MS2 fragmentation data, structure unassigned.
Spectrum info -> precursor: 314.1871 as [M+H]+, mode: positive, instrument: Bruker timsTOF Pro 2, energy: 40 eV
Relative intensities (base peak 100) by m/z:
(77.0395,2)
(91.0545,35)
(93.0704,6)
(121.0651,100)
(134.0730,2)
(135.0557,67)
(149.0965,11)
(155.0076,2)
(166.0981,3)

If [M+H]+ is correct, the neutral compound is 314.1871 - 1.0073 = 313.1798 Da.
Of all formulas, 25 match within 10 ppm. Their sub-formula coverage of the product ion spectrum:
C11H23N9S +0.4 ppm, 99%
C18H23N3O2 +2.5 ppm, 99%
C13H24ClN7 +5.3 ppm, 99%
C13H21F2N7 -9.0 ppm, 99%
C18H23N3O2 and C11H23N9S explain the fragments about equally well. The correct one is C18H23N3O2 (+2.5 ppm, RDBE 9).
What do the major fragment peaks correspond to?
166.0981 C8H12N3O+, loss of C10H12O
149.0965 C10H13O+, loss of C8H11N3O
135.0557 C7H7N2O+, loss of C11H17NO
121.0651 C8H9O+, loss of C10H15N3O
93.0704 C7H9+, loss of C11H15N3O2
91.0545 C7H7+, loss of C11H17N3O2; benzyl/tropylium
Structural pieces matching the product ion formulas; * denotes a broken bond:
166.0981 *N(C)C(=O)c1cc2n(n1)CCC2
149.0965 *C(C)Cc1ccccc1OC
135.0557 *C(=O)c1cc2n(n1)CCC2
121.0651 *Cc1ccccc1OC
What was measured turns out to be COc1ccccc1CC(C)N(C)C(=O)c1cc2n(n1)CCC2, i.e. C18H23N3O2.
